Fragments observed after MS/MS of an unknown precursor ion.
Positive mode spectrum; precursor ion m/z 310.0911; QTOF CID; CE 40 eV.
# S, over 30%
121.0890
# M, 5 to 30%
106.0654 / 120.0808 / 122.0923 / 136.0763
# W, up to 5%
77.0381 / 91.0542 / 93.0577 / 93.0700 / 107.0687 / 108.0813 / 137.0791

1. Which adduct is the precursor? [M+H]+
2. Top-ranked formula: C15H16FNO3S
3. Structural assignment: COc1ccc(F)cc1S(=O)(=O)Nc1cc(C)cc(C)c1
